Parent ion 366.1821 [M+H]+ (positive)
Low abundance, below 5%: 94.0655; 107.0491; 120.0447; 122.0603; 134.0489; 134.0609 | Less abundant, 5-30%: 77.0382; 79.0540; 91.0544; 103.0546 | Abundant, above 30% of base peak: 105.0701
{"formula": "C21H23N3O3", "precursor_ion": "C21H24N3O3+", "fragments": "105.0701 C8H9+, 91.0544 C7H7+, 77.0382 C6H5+", "diagnostic_ions": "91.0544 = benzyl/tropylium, 77.0382 = phenyl", "rdbe": "12", "groups": "amide, methoxy, benzene ring", "smiles": "COc1ccccc1-c1noc(C(C)NC(=O)CC(C)c2ccccc2)n1", "instrument": "Bruker timsTOF Pro 2", "collision_energy": "60 eV", "ccs": "180.3"}
